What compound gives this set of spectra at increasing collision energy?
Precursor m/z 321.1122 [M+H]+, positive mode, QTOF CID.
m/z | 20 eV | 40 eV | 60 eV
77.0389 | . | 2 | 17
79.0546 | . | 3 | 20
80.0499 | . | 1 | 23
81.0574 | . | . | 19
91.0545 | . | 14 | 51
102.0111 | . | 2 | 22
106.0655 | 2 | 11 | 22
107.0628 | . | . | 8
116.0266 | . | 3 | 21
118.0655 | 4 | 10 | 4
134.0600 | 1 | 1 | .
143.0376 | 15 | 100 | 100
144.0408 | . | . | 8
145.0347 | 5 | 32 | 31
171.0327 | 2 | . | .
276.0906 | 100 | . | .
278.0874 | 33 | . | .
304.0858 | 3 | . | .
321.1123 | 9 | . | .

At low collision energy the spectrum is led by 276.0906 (C14H15ClN3O+); at high energy, 143.0376 (C6H8ClN2+) takes over.
Fragments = 276.0906 C14H15ClN3O+; 143.0376 C6H8ClN2+; 106.0655 C7H8N+; 91.0545 C7H7+; 80.0499 C5H6N+; 79.0546 C6H7+; 77.0389 C6H5+
Formula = C15H17ClN4O2
Smiles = Cc1nn(CC(=O)NC(C(N)=O)c2ccccc2)c(C)c1Cl
Name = 2-[2-(4-chloro-3,5-dimethyl-1H-pyrazol-1-yl)acetamido]-2-phenylacetamide
